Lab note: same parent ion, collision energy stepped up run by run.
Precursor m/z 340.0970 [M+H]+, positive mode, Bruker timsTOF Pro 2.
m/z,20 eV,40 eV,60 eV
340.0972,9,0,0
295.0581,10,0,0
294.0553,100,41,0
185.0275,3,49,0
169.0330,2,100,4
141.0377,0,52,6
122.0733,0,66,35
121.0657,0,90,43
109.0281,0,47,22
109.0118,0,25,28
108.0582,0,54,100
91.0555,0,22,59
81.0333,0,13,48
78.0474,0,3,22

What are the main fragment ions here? 294.0553 C12H12N3O4S+, 185.0275 C8H9O3S+, 169.0330 C8H9O2S+, 141.0377 C7H9OS+, 121.0657 C8H9O+, 109.0118 C6H5S+, 91.0555 C7H7+, 78.0474 C6H6+
Formula: C14H17N3O5S
Structure, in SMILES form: COc1ccc(S(=O)(=O)Nc2cc(C(=O)OCC)n[nH]2)c(C)c1
Which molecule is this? ethyl 5-(4-methoxy-2-methylbenzenesulfonamido)-1H-pyrazole-3-carboxylate
